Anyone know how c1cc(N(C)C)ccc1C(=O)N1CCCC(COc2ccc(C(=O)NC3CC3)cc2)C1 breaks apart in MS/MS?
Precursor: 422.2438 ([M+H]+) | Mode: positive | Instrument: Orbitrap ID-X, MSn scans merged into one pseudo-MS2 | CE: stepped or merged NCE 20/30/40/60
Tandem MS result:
Major at m/z 148.075 [C9H10NO+], 245.165 [C15H21N2O+].
Moderate at m/z 42.034 [C2H4N+], 77.038 [C6H5+], 79.054 [C6H7+], 91.054 [C7H7+], 95.049 [C6H7O+], 104.049 [C7H6N+], 105.057 [C7H7N+], 120.081 [C8H10N+], 365.185 [C22H25N2O3+], 422.244 [C25H32N3O3+].
Minor at m/z 105.045.
